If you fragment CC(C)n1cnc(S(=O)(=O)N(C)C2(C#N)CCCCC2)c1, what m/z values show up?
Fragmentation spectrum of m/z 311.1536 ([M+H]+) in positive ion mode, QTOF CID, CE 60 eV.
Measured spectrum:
79.0553 26 (C6H7+) / 81.0711 32 (C6H9+) / 82.0663 59 (C5H8N+) / 83.0737 22 (C5H9N+)
96.0812 28 (C6H10N+) / 110.0973 93 (C7H12N+) / 112.1130 83 (C7H14N+) / 130.9917 100 (C3H3N2O2S+)
CCS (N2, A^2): 172.7
